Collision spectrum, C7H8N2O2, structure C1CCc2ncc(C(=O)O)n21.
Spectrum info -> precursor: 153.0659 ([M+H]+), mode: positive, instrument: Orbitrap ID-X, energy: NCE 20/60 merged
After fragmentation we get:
minor (<5%): 54.034
intermediate (5-30%): 53.038, 80.049, 81.044 [C4H5N2+], 107.060 [C6H7N2+], 109.076 [C6H9N2+], 125.034 [C5H5N2O2+]
dominant (>30%): 153.066 [C7H9N2O2+]
